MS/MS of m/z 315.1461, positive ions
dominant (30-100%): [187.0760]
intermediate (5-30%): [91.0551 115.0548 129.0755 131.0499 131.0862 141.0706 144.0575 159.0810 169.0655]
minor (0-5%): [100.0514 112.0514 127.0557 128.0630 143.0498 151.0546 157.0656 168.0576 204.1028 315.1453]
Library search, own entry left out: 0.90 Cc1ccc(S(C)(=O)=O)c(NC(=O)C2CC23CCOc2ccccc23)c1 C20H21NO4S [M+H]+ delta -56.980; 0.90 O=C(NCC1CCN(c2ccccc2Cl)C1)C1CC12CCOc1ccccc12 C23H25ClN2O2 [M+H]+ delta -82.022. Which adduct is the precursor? [M+H]+. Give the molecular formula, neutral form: C16H18N4O3. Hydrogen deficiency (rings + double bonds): 10. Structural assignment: Nc1noc(CCNC(=O)C2CC23CCOc2ccccc23)n1. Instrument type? Bruker timsTOF Pro 2. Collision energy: 20/40/60 eV combined.
